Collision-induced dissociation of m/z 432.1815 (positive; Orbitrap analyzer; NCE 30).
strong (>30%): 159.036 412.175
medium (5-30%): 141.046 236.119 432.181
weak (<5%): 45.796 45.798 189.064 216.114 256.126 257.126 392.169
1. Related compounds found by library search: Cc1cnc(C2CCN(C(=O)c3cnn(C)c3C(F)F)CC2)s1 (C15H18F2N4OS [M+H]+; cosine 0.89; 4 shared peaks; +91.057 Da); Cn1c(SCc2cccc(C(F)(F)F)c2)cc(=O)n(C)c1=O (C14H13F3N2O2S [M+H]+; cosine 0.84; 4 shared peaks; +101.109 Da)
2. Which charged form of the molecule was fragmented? [M+H]+
3. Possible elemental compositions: C20H31Cl2N3O3 (-0.1 ppm), C19H22F5N5O (-0.5 ppm), C17H27F2N7S2 (+1.1 ppm), C24H27F2NO2S (+2.7 ppm), C16H31F2N3O4S2 (+4.2 ppm); 69 CHNOPSFCl formulas within 5 ppm
4. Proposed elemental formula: C19H22F5N5O
5. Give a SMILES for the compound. CN(CC1CCN(C(=O)c2cn(C)nc2C(F)F)CC1)c1cc(C(F)(F)F)ccn1
